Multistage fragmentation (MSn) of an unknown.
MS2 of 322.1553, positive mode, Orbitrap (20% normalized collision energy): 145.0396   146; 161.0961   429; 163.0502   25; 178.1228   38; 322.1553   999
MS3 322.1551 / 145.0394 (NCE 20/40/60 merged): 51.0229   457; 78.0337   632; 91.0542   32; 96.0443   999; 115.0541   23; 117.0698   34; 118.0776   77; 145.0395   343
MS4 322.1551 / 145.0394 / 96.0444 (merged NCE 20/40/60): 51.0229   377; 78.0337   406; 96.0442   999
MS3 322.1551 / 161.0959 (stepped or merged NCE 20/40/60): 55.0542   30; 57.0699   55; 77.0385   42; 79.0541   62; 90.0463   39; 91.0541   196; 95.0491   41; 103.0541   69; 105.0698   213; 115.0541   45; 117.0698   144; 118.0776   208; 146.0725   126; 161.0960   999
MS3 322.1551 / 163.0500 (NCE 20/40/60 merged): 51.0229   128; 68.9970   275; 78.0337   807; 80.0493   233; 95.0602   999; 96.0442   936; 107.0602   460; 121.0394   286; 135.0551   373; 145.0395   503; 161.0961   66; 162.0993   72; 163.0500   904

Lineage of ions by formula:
C19H20N3O2+, minus C11H15NO gives C8H5N2O+
C19H20N3O2+, minus C8H7N3O gives C11H13O+
1. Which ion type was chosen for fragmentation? [M+H]+
2. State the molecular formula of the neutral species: C19H19N3O2
3. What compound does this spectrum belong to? 4-TERT-BUTYL-N-[3-(PYRIDIN-2-YL)-1,2-OXAZOL-5-YL]BENZAMIDE
4. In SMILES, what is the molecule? CC(C)(C)c1ccc(C(=O)Nc2cc(-c3ccccn3)no2)cc1
